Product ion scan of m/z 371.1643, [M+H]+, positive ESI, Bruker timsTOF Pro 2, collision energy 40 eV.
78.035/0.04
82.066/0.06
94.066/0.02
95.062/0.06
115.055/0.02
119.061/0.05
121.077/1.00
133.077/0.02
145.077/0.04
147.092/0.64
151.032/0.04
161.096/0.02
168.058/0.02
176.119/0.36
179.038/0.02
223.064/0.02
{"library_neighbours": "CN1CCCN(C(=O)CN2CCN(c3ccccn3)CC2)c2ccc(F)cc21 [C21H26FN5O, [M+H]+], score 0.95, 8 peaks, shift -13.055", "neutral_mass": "370.1560", "formula": "C20H23ClN4O", "fragments": "147.092 C9H11N2+, 121.077 C7H9N2+, 119.061 C7H7N2+, 95.062 C5H7N2+, 82.066 C5H8N+", "smiles": "O=C(CN1CCN(c2ccccn2)CC1)NC1(c2ccccc2Cl)CC1"}
